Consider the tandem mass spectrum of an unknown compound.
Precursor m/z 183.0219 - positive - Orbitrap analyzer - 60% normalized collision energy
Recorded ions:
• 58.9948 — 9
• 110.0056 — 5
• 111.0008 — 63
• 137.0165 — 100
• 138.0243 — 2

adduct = [M+H]+
formula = C7H6N2O2S
smiles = O=C([O-])Cc1c[n+]2ccsc2[nH]1
